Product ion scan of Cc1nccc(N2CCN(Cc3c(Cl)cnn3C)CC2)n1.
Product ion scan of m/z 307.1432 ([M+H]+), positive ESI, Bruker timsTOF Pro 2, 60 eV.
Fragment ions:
79.0294 12 C4H3N2+
81.0451 10 C4H5N2+
82.0526 11 C4H6N2+
93.0455 16 C5H5N2+
94.0533 100 C5H6N2+
109.0764 14
121.0768 5 C7H9N2+
122.0721 43 C6H8N3+
123.0794 34 C6H9N3+
124.0874 18 C6H10N3+
129.0221 27 C5H6ClN2+
134.0729 5
136.0879 44
150.1033 22 C8H12N3+
177.1146 13
